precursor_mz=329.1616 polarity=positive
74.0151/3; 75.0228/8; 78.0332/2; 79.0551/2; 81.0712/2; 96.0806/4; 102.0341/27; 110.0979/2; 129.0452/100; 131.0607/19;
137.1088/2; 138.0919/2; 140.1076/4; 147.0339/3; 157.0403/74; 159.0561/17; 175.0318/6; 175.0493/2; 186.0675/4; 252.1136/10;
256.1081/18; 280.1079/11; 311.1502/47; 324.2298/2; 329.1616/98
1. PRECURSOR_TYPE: [M+H]+
2. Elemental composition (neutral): C17H20N4O3
3. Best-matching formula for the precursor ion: C17H21N4O3+
4. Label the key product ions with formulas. 311.1502 C17H19N4O2+, 256.1081 C14H14N3O2+, 157.0403 C9H5N2O+, 131.0607 C8H7N2+, 129.0452 C8H5N2+
5. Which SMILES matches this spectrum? CNC(=O)CC1(O)CCCN(C(=O)c2ccnc3ccncc23)C1
6. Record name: 2-[3-hydroxy-1-(1,6-naphthyridine-4-carbonyl)piperidin-3-yl]-N-methylacetamide
7. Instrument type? Bruker timsTOF Pro 2
8. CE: 20/40/60 eV combined
9. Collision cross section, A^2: 172.5
